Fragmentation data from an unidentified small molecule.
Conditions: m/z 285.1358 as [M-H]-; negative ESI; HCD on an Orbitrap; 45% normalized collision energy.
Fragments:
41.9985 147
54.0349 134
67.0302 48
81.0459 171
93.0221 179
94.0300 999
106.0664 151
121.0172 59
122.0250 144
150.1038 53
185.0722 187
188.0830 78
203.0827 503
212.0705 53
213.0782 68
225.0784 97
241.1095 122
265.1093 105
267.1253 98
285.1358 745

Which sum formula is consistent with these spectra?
C15H18N4O2
Best-matching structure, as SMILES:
Cn1nccc1C1CCCCN1C(=O)c1ccc[nH]c1=O
Compound:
3-[2-(1-methyl-1H-pyrazol-5-yl)piperidine-1-carbonyl]pyridin-2-ol
